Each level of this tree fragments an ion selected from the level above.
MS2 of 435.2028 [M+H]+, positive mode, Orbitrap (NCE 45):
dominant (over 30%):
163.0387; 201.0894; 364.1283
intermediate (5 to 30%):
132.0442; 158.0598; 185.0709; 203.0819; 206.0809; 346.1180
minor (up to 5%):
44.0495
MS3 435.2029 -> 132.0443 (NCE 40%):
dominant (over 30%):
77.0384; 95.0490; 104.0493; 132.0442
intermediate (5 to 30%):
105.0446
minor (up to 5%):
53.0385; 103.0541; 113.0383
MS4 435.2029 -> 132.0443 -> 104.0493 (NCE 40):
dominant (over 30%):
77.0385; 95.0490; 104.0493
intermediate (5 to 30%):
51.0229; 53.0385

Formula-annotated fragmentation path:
C24H27N4O4+ -(C16H21N3O3)-> C8H6NO+ -(CO)-> C7H6N+
Formula	C24H26N4O4
Smiles	COC(=O)c1ccc(C(=O)NCc2nn(CCN3CCCC3)c(=O)c3ccccc23)cc1
